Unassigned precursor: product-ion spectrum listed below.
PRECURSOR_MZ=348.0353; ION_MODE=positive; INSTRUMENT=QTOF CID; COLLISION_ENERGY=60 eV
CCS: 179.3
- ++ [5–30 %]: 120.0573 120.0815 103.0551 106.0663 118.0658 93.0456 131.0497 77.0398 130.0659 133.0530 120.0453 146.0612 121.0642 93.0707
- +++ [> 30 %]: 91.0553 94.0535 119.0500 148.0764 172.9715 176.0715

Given [M+H]+, one obtains M = 348.0353 - 1.0073 = 347.0280 Da.
Elemental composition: C15H14BrN3O2, +3.1 ppm, RDBE 10.
The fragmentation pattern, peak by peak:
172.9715 C5H6BrN2+, loss of C10H9NO2
148.0764 C9H10NO+, loss of C6H5BrN2O
119.0500 C8H7O+, loss of C7H8BrN3O
94.0535 C5H6N2+, loss of C10H9BrNO2
91.0553 C7H7+, loss of C8H8BrN3O2; benzyl/tropylium
Structure: CC(Nc1cncc(Br)c1)c1ccc2c(c1)NC(=O)CO2 (C15H14BrN3O2).
